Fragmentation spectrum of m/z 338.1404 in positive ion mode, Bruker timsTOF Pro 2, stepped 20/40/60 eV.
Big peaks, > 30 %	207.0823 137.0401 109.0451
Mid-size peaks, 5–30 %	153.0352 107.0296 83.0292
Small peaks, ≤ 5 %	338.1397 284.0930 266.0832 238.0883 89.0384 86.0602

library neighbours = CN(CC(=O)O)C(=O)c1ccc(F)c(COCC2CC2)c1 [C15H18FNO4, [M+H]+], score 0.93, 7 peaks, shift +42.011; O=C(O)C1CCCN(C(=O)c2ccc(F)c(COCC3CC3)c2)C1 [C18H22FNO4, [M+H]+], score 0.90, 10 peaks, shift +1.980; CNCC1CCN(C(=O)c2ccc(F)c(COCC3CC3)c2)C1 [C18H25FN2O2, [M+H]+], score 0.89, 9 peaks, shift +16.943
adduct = [M+H]+
neutral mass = 337.1326
formula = C17H20FNO5
groups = carboxylic acid; amide; benzene ring; morpholine; aryl fluoride
smiles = O=C(O)C1COCCN1C(=O)c1ccc(F)c(COCC2CC2)c1
